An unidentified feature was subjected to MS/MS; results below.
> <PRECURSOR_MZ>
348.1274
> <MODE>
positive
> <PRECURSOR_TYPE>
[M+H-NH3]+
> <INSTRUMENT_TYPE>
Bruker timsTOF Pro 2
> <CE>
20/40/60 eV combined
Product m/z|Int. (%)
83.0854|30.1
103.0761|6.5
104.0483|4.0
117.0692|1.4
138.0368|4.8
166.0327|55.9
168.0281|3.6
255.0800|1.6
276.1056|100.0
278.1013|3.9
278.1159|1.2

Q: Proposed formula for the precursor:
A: C18H22NO4S+
Q: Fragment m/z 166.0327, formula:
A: C8H8NOS+
Q: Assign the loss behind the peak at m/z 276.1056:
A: C3H4O2
Q: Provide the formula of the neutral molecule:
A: C18H24N2O4S
Q: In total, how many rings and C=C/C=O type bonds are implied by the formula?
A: 8
Q: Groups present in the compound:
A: ester; amide; thiophene
Q: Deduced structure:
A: CC(OC(=O)c1c(NC(=O)C2CCCCC2)sc2c1CCC2)C(N)=O
